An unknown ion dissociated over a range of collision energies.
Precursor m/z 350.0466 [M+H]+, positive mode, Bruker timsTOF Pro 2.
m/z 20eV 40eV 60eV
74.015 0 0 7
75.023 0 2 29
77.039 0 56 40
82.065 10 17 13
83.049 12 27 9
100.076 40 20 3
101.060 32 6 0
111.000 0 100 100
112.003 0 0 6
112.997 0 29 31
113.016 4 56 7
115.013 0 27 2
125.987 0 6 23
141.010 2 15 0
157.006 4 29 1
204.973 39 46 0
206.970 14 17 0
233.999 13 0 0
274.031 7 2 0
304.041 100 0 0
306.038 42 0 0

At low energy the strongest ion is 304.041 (C12H15ClNO4S+), but at high energy 111.000 (C6H4Cl+) outgrows it.
FORMULA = C13H16ClNO6S
SMILES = COc1ccc(Cl)cc1S(=O)(=O)NC(C(=O)O)C1CCOC1
NAME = 2-(5-chloro-2-methoxybenzenesulfonamido)-2-(oxolan-3-yl)acetic acid
